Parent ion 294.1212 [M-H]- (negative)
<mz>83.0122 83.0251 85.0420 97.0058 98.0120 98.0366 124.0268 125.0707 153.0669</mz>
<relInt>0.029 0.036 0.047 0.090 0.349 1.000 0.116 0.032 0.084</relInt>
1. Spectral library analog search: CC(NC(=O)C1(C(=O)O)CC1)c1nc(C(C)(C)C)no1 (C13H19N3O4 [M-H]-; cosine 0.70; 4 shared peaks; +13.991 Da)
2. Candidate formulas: C12H17N5O4 (+1.4 ppm), C10H19F2N5OS (+2.2 ppm), C12H25NO3S2 (+3.0 ppm), C14H24Cl2FN (+5.1 ppm), C10H16F3N5O2 (+9.7 ppm); 21 CHNOPSFCl formulas within 10 ppm
3. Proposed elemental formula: C12H17N5O4
4. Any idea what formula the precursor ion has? C12H16N5O4-
5. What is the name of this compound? N-[2,5-dioxo-1-(propan-2-yl)pyrrolidin-3-yl]-2-(4-methyl-5-oxo-4,5-dihydro-1H-1,2,4-triazol-1-yl)acetamide
6. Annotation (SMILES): CC(C)N1C(=O)CC(NC(=O)Cn2ncn(C)c2=O)C1=O
7. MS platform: Bruker timsTOF Pro 2
8. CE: 60 eV
9. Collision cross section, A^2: 169.3
